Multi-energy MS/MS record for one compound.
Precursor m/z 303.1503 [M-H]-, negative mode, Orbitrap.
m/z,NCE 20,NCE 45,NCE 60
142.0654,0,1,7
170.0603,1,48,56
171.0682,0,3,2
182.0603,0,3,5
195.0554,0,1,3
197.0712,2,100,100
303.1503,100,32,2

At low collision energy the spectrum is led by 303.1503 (C20H19N2O-); at high energy, 197.0712 (C12H9N2O-) takes over.
FRAGMENTS: 197.0712 C12H9N2O-; 170.0603 C11H8NO-
FORMULA: C20H20N2O
SMILES: Cc1ccc(CN2CCc3[nH]c4ccccc4c(=O)c3C2)cc1
